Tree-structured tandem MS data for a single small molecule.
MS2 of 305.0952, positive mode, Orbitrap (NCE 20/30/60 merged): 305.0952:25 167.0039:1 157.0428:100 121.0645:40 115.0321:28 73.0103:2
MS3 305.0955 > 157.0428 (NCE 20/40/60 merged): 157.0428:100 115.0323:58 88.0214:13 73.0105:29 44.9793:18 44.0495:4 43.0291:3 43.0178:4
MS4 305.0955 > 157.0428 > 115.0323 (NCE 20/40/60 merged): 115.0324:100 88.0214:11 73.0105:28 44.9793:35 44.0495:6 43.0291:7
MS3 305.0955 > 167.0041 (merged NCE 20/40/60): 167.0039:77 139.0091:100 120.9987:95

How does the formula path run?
C15H17N2O3S+ -(C9H8O2)-> C6H9N2OS+ -(C2H2O)-> C4H7N2S+
C15H17N2O3S+ -(C8H12NO)-> C7H5NO2S+
1. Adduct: [M+H]+
2. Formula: C15H16N2O3S
3. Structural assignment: COc1ccc(CC(=O)Nc2nc(C)c(C(C)=O)s2)cc1
